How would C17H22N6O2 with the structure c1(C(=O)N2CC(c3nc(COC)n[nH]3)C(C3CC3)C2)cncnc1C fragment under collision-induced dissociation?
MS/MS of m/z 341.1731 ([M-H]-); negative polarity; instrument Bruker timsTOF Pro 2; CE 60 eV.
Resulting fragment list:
**strong (30-100%)** 93.0436, 95.0471, 105.0446, 125.0607, 146.0715, 161.0957, 178.0948, 178.1010, 184.0524, 185.0403, 190.1231, 191.1294
**medium (5-30%)** 193.1107
